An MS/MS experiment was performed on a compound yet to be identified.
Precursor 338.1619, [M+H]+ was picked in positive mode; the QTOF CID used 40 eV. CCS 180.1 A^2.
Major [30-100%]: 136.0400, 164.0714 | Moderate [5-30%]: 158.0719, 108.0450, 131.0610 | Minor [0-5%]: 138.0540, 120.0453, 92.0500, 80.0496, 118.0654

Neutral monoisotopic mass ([M+H]+): 338.1619 - 1.0073 = 337.1546 Da
formula_candidates=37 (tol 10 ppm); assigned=C18H19N5O2; error=+2.2 ppm; rdbe=12
Assigned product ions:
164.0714 C9H10NO2+, loss of C9H10N4
158.0719 C9H8N3+, loss of C9H12N2O2
138.0540 C7H8NO2+, loss of C11H12N4
136.0400 C7H6NO2+, loss of C11H14N4
131.0610 C8H7N2+, loss of C10H13N3O2
120.0453 C7H6NO+, loss of C11H14N4O
108.0450 C6H6NO+, loss of C12H14N4O
ID: CCOc1nc(C)ccc1C(=O)NCc1cccnc1-n1cccn1  FORMULA: C18H19N5O2
